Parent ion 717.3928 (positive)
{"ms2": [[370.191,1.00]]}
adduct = [2M+Na]+
formula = C19H26FN3O2
rdbe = 8
instrument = Bruker timsTOF Pro 2
collision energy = 40 eV
ccs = 269.2
